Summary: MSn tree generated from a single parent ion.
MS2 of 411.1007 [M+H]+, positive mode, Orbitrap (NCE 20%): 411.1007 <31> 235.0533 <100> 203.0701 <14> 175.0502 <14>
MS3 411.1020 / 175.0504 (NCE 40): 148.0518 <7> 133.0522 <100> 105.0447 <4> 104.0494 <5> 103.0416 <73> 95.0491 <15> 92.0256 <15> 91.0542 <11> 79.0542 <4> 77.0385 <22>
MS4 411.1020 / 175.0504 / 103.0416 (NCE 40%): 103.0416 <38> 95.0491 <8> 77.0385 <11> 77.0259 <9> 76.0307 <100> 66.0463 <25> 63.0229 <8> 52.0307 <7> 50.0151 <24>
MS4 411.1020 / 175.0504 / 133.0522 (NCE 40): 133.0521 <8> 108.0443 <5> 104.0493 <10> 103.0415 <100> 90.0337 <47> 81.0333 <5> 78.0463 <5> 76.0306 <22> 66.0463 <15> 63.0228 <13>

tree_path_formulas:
C21H19N2O5S+, minus C12H12O3S gives C9H7N2O2+, minus CNO gives C8H7NO+
1. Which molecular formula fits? C21H18N2O5S
2. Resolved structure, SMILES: COc1cccc(-c2nnc(SCCOc3ccc4c(C)cc(=O)oc4c3)o2)c1
